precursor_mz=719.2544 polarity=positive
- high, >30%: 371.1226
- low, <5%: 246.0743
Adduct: [2M+Na]+
Formula: C17H20N2O6
Rdbe: 9
Groups: ester; amide; imide; benzene ring
Smiles: CCOc1ccc(C(=O)NCC(=O)OCC(=O)N2CCCC2=O)cc1
Name: 2-oxo-2-(2-oxopyrrolidin-1-yl)ethyl 2-[(4-ethoxyphenyl)formamido]acetate
Instrument: Bruker timsTOF Pro 2
Collision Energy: 40 eV
Ccs: 262.2
